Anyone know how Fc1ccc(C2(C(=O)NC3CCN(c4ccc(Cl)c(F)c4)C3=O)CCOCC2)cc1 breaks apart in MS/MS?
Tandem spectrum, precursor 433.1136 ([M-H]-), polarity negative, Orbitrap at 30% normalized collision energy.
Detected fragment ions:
163.056:29 177.071:37 179.087:14 197.028:26[C9H7ClFN2-] 248.109:14[C14H15FNO2-] 253.018:100 433.113:42[C22H20ClF2N2O3-]
